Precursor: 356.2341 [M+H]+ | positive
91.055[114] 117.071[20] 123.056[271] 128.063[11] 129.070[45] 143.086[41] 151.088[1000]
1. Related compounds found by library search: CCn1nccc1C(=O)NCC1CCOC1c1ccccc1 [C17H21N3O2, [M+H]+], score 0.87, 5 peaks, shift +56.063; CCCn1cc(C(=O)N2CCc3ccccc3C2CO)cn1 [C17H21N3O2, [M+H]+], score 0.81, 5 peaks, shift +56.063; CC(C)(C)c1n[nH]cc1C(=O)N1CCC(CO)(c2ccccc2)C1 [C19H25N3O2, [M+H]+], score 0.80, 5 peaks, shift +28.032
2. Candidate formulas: C21H29N3O2 (+2.4 ppm), C11H30FN9OS (-2.8 ppm), C17H35ClFNO3 (-6.0 ppm); 31 CHNOPSFCl formulas within 10 ppm
3. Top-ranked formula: C21H29N3O2
4. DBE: 9
5. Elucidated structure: CCn1nc(C)c(C(=O)N2CCC(CO)(Cc3ccccc3)CC2)c1C
6. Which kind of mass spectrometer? Bruker timsTOF Pro 2
7. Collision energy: 40 eV
8. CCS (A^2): 189.1
